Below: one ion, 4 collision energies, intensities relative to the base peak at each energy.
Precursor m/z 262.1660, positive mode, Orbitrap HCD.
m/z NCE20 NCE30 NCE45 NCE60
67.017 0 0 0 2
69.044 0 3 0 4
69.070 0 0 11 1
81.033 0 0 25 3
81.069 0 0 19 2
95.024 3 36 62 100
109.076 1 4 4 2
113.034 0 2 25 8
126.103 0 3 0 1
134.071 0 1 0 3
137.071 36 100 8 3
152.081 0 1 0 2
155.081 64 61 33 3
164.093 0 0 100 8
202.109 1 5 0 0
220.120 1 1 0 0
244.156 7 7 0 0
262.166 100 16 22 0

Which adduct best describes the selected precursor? [M+H]+
Major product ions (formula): 164.093 C7H10N5+; 137.071 C7H9N2O+
Best-fit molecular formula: C13H19N5O
Connectivity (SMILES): c1(CC)nn(C)cc1NC(=O)c1ccn(C(C)C)n1
